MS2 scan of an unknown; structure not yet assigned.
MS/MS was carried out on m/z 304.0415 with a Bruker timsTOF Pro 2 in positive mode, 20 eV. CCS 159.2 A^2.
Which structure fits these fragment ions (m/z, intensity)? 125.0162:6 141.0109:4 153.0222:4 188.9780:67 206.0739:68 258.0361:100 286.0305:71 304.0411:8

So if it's [M+H]+, the molecule itself is 304.0415 - 1.0073 = 303.0342 Da.
10 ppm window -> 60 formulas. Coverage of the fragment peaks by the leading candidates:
C7H11F2N3O6S +1.9 ppm, 100%
C10H8ClF2N5O2 +2.5 ppm, 100%
C12H14ClNO4S +3.4 ppm, 100%
C11H14NO5PS +3.9 ppm, 100%
Fragment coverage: C12H14ClNO4S equals C7H11F2N3O6S. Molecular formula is C12H14ClNO4S (+3.4 ppm, RDBE 6).
Peak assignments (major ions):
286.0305 C12H13ClNO3S+, loss of water (H2O)
258.0361 C11H13ClNO2S+, loss of formic acid (or H2O + CO) (CH2O2)
188.9780 C7H6ClO2S+, loss of C5H9NO2
125.0162 C7H6Cl+, loss of C5H9NO4S; chlorobenzyl
Fragment-to-structure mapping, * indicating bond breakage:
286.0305 *C(=O)C1CCN(S(=O)(=O)c2ccc(C)cc2Cl)C1
258.0361 *C1CCN(S(=O)(=O)c2ccc(C)cc2Cl)C1
188.9780 *S(=O)(=O)c1ccc(C)cc1Cl
125.0162 *c1ccc(C)cc1Cl
The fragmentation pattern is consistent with Cc1ccc(S(=O)(=O)N2CCC(C(=O)O)C2)c(Cl)c1, formula C12H14ClNO4S.
